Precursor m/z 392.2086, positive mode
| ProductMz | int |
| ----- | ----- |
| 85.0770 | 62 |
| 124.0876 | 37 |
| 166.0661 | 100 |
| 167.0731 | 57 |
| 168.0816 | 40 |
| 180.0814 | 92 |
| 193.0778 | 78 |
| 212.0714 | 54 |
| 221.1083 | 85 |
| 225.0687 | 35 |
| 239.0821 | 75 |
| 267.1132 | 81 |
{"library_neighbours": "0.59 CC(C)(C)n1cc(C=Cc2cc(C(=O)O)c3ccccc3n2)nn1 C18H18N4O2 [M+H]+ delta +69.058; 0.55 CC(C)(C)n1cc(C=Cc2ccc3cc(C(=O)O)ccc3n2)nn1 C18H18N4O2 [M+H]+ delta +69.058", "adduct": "[M+H]+", "formula": "C22H25N5O2", "fragments": "267.1132 C16H15N2O2+, 221.1083 C15H13N2+, 193.0778 C13H9N2+, 180.0814 C13H10N+, 166.0661 C12H8N+", "smiles": "CCN1CC(=Cc2cnc(N(C)C)n2C)c2nc3ccccc3c(C(=O)O)c2C1", "instrument": "Bruker timsTOF Pro 2", "collision_energy": "60 eV", "ccs": "204.2"}
